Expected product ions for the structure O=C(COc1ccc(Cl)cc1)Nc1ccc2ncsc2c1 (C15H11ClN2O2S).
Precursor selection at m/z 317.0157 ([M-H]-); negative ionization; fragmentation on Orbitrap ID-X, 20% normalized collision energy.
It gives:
TALL (above 30% of base peak): 126.9950,150.0011,259.0092,317.0148
MEDIUM (5-30%): 126.0109,189.9960
SHORT (below 5%): 149.0171
